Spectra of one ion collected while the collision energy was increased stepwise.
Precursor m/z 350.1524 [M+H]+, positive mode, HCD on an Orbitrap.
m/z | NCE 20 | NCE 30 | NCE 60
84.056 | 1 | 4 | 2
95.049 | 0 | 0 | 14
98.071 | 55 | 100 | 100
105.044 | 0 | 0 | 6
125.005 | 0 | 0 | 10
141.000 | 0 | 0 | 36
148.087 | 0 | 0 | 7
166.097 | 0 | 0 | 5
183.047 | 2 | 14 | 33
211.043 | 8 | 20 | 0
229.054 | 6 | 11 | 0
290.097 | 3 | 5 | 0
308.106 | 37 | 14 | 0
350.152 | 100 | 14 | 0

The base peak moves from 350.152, C17H24N3O3S+, at the lowest energy to 98.071, C4H8N3+, at the highest.
1. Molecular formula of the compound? C17H23N3O3S
2. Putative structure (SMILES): c1(C)cc(NC(=O)CCCS(=O)(=O)c2ccccc2)n(C(C)C)n1
